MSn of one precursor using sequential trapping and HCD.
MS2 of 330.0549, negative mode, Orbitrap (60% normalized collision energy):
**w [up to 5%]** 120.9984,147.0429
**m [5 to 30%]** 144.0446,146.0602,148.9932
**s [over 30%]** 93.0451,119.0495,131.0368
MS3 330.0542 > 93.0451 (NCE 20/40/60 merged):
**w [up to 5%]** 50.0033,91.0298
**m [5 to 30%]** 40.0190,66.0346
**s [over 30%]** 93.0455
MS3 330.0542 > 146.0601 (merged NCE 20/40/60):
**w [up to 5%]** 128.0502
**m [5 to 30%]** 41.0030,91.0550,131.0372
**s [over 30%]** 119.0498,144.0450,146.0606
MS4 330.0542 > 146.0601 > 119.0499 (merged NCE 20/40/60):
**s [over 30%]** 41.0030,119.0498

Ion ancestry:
C15H12N3O4S- -(C10H7NO4S)-> C5H5N2-
C15H12N3O4S- -(C6H4N2O3S)-> C9H8NO- -(CHN)-> C8H7O-
- Ionized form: [M-H]-
- Formula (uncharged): C15H13N3O4S
- What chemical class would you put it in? Organoheterocyclic compounds / Benzothiazines
- Putative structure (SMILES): CN1C(C(=O)Nc2ccccn2)=C(O)c2ccccc2S1(=O)=O
- Which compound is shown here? piroxicam
